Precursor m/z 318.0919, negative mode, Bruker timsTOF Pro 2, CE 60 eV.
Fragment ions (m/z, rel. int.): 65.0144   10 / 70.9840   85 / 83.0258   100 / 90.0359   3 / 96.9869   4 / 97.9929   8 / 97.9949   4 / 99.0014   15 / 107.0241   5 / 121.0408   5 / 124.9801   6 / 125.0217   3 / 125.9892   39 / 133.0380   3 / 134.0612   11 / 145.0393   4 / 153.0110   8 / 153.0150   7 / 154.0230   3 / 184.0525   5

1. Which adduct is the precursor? [M-H]-
2. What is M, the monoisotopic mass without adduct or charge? 319.0991
3. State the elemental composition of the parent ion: C15H16N3O3S-
4. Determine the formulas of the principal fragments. 134.0612 C8H8NO-, 125.9892 C4H2N2OS-, 124.9801 C4HN2OS-, 99.0014 C3H3N2S-, 97.9949 C3H2N2S-
5. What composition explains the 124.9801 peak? C4HN2OS-
6. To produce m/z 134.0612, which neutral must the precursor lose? C7H8N2O2S
7. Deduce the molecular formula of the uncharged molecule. C15H17N3O3S
8. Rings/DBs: 9
9. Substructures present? amide, furan, thiazole
10. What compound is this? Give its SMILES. CC(=O)Nc1nc(C(=O)N(Cc2ccc(C)o2)C2CC2)cs1
